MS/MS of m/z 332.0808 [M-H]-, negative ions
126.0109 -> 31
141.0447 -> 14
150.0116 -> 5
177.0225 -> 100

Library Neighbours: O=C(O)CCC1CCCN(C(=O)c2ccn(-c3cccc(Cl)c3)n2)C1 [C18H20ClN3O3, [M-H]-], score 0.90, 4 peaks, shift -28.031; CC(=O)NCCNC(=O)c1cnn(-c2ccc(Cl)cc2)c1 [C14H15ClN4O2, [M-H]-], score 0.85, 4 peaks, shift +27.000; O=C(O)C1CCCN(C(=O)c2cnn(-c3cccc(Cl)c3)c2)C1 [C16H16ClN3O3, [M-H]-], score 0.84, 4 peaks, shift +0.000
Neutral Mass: 333.0880
Formula: C16H16ClN3O3
Precursor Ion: C16H15ClN3O3-
Smiles: CC1(C(=O)O)CCN(C(=O)c2ccn(-c3cccc(Cl)c3)n2)C1
Instrument: Bruker timsTOF Pro 2
Collision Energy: 40 eV
Ccs: 191.2
